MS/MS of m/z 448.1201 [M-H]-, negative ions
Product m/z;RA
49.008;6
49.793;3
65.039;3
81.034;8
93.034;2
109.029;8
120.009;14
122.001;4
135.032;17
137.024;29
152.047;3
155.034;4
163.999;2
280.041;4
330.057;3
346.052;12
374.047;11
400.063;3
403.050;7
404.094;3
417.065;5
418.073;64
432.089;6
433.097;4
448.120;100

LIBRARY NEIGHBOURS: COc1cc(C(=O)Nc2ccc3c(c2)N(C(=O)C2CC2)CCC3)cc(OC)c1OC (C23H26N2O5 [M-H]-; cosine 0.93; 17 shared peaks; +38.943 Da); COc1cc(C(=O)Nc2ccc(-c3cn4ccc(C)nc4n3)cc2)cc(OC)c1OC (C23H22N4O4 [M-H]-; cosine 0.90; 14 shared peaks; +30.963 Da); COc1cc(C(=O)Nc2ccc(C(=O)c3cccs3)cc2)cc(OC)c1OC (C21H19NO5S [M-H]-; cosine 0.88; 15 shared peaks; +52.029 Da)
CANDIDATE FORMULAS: C25H20FNO6 (-0.2 ppm), C24H15F4N5 (+2.3 ppm), C16H29ClFNO8S (-2.8 ppm), C23H25F2NO2S2 (-4.7 ppm); 119 CHNOPSFCl formulas within 5 ppm
FORMULA: C25H20FNO6
PRECURSOR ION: C25H19FNO6-
FRAGMENTS: 432.089 C24H15FNO6-; 418.073 C23H13FNO6-; 417.065 C23H12FNO6-
GROUPS: amide; methoxy; benzene ring; aryl fluoride
SMILES: COc1cc(C(=O)Nc2ccc3oc(-c4ccccc4F)cc(=O)c3c2)cc(OC)c1OC
INSTRUMENT: Orbitrap ID-X
COLLISION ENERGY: merged NCE 20/45/60
